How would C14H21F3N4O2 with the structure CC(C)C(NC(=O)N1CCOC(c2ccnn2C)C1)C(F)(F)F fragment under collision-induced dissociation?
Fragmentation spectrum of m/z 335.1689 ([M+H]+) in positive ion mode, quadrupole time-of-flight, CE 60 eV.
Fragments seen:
strong (>30%): 95.0610
medium (5-30%): 72.0446 [C3H6NO+] 83.0606 [C4H7N2+] 97.0767 [C5H9N2+] 107.0611 122.0719 123.0800 125.0719
Collision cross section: 177.4
